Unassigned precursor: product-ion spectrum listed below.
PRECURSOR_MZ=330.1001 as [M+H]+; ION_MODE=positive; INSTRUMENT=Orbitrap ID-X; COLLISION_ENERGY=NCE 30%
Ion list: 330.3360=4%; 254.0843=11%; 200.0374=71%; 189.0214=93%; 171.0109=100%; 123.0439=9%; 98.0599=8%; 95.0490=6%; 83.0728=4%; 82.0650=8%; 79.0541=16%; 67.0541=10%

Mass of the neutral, [M+H]+ basis: 330.1001 - 1.0073 = 329.0928 Da
Formula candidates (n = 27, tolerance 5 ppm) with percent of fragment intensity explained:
C16H16N3O3P -0.3 ppm, 100%
C15H12FN5O3 +1.2 ppm, 100%
C14H19NO6S -1.5 ppm, 100%
C14H19NO6S or C16H16N3O3P? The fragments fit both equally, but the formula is C14H19NO6S (-1.5 ppm, RDBE 6).
My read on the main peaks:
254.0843 C12H16NO3S+, loss of C2H4O3
200.0374 C8H10NO3S+, loss of C6H10O3
189.0214 C7H9O4S+, loss of C7H11NO2
171.0109 C7H7O3S+, loss of C7H13NO3
79.0541 C6H7+, loss of C8H13NO6S
Solution: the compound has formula C14H19NO6S and SMILES COc1ccccc1S(=O)(=O)N1CCC(OCC(=O)O)CC1.
